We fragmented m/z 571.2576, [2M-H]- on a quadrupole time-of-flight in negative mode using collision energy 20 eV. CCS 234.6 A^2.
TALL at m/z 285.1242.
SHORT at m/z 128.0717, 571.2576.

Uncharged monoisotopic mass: 286.1317. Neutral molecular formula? C16H18N2O3. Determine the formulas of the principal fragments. 285.1242 C16H17N2O3-, 128.0717 C6H10NO2-. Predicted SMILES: O=C(O)CC1CCCN1C(=O)Cc1c[nH]c2ccccc12.
